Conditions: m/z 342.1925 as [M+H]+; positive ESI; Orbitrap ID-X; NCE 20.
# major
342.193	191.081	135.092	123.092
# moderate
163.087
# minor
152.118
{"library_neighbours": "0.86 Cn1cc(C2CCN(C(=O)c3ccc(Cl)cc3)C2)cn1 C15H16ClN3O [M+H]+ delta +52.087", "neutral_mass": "341.1852", "formula": "C18H23N5O2", "smiles": "CC(C(=O)NCc1cccnc1N(C)C)n1nc2c(cc1=O)CCC2"}
